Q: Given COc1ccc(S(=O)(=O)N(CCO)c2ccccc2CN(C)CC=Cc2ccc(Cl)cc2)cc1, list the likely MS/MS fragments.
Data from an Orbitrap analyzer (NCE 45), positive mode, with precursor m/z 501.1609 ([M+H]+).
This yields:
mz,intensity,formula
151.0309,100,C9H8Cl+
115.0543,13,C9H7+
116.0621,12,C9H8+
180.0578,10,C10H11ClN+
148.0758,9,C9H10NO+
132.0809,4,C9H10N+
149.0837,4,
118.0652,4,C8H8N+
147.0919,3,C9H11N2+
